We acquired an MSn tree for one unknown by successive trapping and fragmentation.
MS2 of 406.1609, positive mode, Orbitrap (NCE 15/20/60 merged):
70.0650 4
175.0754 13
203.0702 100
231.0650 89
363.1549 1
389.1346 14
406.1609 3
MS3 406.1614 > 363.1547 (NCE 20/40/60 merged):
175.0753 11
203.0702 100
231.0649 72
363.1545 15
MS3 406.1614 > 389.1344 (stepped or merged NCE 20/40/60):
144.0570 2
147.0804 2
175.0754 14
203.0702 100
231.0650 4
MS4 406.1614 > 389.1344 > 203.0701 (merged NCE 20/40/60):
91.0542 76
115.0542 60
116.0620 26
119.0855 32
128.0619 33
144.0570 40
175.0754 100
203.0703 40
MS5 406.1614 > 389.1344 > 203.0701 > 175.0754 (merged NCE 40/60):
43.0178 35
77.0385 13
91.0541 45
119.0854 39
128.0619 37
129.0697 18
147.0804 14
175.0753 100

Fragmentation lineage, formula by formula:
C19H24N3O7+ -(CHNO)-> C18H23N2O6+
C19H24N3O7+ -(H3N)-> C19H21N2O7+ -(C7H10N2O4)-> C12H11O3+ -(CO)-> C11H11O2+
adduct	[M+H]+
formula	C19H23N3O7
smiles	Cc1cc(O)c2c(C)c(CC(=O)NC(CCCNC(N)=O)C(=O)O)c(=O)oc2c1
name	EiM07-28518
